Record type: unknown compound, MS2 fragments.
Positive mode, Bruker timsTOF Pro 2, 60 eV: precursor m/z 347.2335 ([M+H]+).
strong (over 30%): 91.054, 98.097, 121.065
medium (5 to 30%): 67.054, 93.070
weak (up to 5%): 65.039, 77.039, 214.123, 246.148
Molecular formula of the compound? C20H30N2O3. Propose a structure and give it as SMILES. COc1ccccc1CC(=O)N(C)C1CCCC1N1CCC(OC)C1.
